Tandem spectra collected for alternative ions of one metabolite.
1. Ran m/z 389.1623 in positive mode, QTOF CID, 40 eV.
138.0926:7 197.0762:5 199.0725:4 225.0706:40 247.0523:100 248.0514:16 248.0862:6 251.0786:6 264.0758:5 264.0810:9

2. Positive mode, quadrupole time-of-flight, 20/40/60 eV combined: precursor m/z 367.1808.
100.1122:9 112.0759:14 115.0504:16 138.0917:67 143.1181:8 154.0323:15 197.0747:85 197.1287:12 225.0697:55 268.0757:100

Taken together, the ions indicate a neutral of 366.1731 from 389.1623 as [M+Na]+, 366.1735 from 367.1808 as [M+H]+.
Question: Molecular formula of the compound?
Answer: C17H26N4O3S
Question: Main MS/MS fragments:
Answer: from the [M+Na]+ precursor, 247.0523 C10H12N2NaO2S+; 197.0762 C9H13N2OS+
Question: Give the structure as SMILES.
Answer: CCCc1cc(O)nc(SC(C)C(=O)NC(=O)NC2CCCCC2)n1
